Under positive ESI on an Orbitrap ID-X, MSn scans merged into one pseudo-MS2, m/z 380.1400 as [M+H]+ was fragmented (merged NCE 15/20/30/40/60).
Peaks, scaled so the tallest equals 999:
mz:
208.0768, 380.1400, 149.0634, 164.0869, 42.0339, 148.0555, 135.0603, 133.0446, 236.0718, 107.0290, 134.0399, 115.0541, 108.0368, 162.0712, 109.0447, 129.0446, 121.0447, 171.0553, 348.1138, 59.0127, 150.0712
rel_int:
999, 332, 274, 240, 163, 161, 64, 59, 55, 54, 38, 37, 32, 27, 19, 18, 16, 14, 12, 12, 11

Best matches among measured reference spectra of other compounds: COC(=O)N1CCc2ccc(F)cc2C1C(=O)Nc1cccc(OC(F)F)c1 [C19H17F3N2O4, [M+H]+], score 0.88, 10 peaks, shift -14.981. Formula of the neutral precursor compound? C21H18FN3O3. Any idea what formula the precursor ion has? C21H19FN3O3+. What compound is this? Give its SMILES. COC(=O)N1CCc2ccc(F)cc2C1C(=O)Nc1cccc2cccnc12.
